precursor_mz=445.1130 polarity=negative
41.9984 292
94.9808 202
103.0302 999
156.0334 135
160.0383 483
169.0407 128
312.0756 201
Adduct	[M+HCOO]-
Formula	C20H15F3N4O2
Fragments	160.0383 C7H5F3N-; 103.0302 C6H3N2-; 41.9984 CNO-
Class	Trifluoromethylbenzenes
Smiles	CC(=O)C1=C(C)N(c2cccc(C(F)(F)F)c2)C(=O)NC1c1ccc(C#N)nc1
Instrument	Orbitrap ID-X
Collision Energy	NCE 60
